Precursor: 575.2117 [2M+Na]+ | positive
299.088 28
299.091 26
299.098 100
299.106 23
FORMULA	C14H16N2O4
INSTRUMENT	Bruker timsTOF Pro 2
COLLISION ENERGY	20 eV
CCS	221.9
